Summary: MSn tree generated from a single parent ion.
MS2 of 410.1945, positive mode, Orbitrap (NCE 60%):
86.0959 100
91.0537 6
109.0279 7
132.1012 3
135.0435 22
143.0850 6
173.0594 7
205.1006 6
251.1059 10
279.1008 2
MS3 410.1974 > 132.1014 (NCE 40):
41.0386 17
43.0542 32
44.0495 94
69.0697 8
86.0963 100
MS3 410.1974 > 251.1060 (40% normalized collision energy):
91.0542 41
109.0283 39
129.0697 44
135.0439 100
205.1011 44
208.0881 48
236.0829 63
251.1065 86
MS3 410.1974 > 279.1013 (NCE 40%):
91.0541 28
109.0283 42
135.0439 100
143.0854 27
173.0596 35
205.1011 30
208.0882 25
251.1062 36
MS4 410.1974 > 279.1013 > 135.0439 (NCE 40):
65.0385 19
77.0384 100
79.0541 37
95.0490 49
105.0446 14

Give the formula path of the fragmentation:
C24H28NO5+ -(C18H14O3)-> C6H14NO2+
C24H28NO5+ -(C7H13NO3)-> C17H15O2+
C24H28NO5+ -(C6H13NO2)-> C18H15O3+
{"adduct": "[M+H]+", "formula": "C24H27NO5", "smiles": "Cc1c(Cc2ccccc2)c(=O)oc2c(CNC(CC(C)C)C(=O)O)c(O)ccc12", "name": "EiM07-17296"}
